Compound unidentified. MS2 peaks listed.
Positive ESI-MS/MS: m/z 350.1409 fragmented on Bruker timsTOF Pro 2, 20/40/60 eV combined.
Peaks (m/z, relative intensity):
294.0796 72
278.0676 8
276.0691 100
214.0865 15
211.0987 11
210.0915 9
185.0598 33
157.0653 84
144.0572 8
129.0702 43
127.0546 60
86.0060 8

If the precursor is [M+H]+, then M = 350.1409 - 1.0073 = 349.1336 Da.
62 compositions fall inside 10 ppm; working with C18H23NO4S (-3.3 ppm; RDBE 8).
Interpretation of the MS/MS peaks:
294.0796 C14H16NO4S+, loss of butene (C4H8)
276.0691 C14H14NO3S+, loss of C4H10O
214.0865 C13H12NO2+, loss of C5H12O2S
210.0915 C14H12NO+, loss of C4H12O3S
185.0598 C12H9O2+, loss of C6H15NO2S
157.0653 C11H9O+, loss of C7H15NO3S
144.0572 C10H8O+, loss of C8H16NO3S
129.0702 C10H9+, loss of C8H15NO4S
127.0546 C10H7+, loss of C8H17NO4S
Fragments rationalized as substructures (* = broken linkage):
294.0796 *S(=O)(=O)CCNC(=O)COc1ccc2ccccc2c1
214.0865 *CNC(=O)COc1ccc2ccccc2c1
185.0598 *C(=O)COc1ccc2ccccc2c1
157.0653 *COc1ccc2ccccc2c1
The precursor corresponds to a C18H23NO4S species with structure CC(C)(C)S(=O)(=O)CCNC(=O)COc1ccc2ccccc2c1.
